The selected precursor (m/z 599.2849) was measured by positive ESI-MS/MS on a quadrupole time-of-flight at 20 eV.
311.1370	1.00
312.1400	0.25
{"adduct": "[2M+Na]+", "formula": "C16H20N2O3", "precursor_ion": "C32H40N4NaO6+"}
